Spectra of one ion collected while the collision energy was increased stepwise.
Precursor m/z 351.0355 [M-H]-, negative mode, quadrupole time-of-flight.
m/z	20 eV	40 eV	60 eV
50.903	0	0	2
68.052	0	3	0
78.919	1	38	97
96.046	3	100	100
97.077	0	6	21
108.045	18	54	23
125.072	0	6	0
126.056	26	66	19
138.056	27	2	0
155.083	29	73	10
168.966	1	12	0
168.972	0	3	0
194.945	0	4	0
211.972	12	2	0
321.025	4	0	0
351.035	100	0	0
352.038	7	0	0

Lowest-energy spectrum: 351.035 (C15H16BrN2O3-) on top. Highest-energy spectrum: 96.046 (C5H6NO-) on top.
fragments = 211.972 C8H7BrNO-; 168.966 C7H6Br-; 155.083 C7H11N2O2-; 138.056 C7H8NO2-; 126.056 C6H8NO2-; 108.045 C6H6NO-; 97.077 C5H9N2-; 96.046 C5H6NO-
formula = C15H17BrN2O3
name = 8-[2-(2-bromophenyl)acetyl]-1-oxa-4,8-diazaspiro[4.5]decan-3-one
smiles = O=C1COC2(CCN(C(=O)Cc3ccccc3Br)CC2)N1
